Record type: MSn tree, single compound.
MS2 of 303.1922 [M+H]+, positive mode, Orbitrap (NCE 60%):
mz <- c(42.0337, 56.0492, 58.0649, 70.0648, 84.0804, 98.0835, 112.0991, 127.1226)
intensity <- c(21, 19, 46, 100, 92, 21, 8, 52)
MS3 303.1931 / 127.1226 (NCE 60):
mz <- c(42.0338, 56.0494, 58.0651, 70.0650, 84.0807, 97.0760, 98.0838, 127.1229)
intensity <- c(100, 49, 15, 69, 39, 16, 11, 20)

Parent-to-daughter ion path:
C15H23N6O+, minus C8H8N4O gives C7H15N2+
- Write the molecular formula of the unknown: C15H22N6O
- Molecular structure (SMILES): COc1cccc(-c2cn(CCN3CCN(C)CC3)nn2)n1
